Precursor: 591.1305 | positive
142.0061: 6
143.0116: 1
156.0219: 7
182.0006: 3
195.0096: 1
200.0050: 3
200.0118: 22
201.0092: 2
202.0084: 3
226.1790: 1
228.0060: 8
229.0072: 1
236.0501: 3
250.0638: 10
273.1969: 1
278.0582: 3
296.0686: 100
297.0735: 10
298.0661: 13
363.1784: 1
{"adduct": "[2M+H]+", "formula": "C14H14ClNO4", "fragments": "296.0686 C14H15ClNO4+; 250.0638 C13H13ClNO2+; 228.0060 C9H7ClNO4+; 200.0118 C8H7ClNO3+; 156.0219 C7H7ClNO+; 142.0061 C6H5ClNO+", "groups": "carboxylic acid, amide, benzene ring, aryl chloride", "name": "2-[2-chloro-4-(cyclopent-3-ene-1-amido)phenoxy]acetic acid", "smiles": "O=C(O)COc1ccc(NC(=O)C2CC=CC2)cc1Cl", "instrument": "Bruker timsTOF Pro 2", "collision_energy": "stepped 20/40/60 eV", "ccs": "238.3"}
